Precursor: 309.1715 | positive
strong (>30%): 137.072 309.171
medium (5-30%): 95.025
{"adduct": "[M+H]+", "formula": "C18H20N4O", "precursor_ion": "C18H21N4O+", "smiles": "CC(C)n1ccc(C(=O)N2CC(C#N)C(c3ccccc3)C2)n1", "instrument": "Bruker timsTOF Pro 2", "collision_energy": "20 eV", "ccs": "179.7"}
